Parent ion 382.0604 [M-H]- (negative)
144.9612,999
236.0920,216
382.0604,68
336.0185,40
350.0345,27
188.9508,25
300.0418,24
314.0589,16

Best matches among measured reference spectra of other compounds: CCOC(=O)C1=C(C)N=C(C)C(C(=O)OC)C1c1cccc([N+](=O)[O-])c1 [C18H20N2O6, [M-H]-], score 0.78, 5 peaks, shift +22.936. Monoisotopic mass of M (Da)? 383.0691. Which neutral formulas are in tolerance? C15H21ClF2NO2PS (-2.7 ppm), C11H12F3N5O7 (-3.1 ppm), C18H19Cl2NO4 (-3.8 ppm), C17H19ClFN3S2 (-4.2 ppm); 81 CHNOPSFCl formulas within 5 ppm. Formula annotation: C18H19Cl2NO4. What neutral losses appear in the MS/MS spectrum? C2H6O (ethanol) to 336.0185. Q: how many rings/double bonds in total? 9. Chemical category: Hydropyridines. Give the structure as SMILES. COC(=O)C1=C(C)NC(C)=C(C(=O)OCC)C1c1cccc(Cl)c1Cl. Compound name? felodipine. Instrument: Orbitrap ID-X. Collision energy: 15% (normalized).
